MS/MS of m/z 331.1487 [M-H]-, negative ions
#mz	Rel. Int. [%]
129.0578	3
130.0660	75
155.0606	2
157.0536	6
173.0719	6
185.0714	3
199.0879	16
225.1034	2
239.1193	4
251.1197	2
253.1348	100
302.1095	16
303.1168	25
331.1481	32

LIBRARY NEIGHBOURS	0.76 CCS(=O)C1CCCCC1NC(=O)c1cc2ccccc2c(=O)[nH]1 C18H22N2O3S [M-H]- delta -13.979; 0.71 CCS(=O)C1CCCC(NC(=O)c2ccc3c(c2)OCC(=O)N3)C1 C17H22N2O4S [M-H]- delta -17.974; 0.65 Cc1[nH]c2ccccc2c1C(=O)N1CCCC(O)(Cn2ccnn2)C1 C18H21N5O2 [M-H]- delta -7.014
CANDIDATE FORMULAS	C18H24N2O2S (+0.4 ppm), C13H24F4N2OS (+4.3 ppm), C16H23F3N2S (+7.7 ppm); 52 CHNOPSFCl formulas within 10 ppm
FORMULA	C18H24N2O2S
FRAGMENTS	303.1168 C16H19N2O2S-, 253.1348 C16H17N2O-, 130.0660 C9H8N-
RDBE	8
GROUPS	amide, benzene ring, indole
NAME	N-[3-(ethanesulfinyl)cyclohexyl]-2-methyl-1H-indole-3-carboxamide
SMILES	CCS(=O)C1CCCC(NC(=O)c2c(C)[nH]c3ccccc23)C1
INSTRUMENT	Bruker timsTOF Pro 2
COLLISION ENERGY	stepped 20/40/60 eV
CCS	201.2
